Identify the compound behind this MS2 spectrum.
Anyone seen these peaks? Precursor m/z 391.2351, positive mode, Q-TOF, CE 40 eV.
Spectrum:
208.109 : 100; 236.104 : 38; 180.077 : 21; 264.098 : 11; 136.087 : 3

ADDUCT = [M+H]+
FORMULA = C20H30N4O4
GROUPS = amide, carbamate, long alkyl chain
SMILES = c1c2c(nn(CC(=O)NC3CCCCCCC3)c1=O)CCN(C(=O)OCC)C2
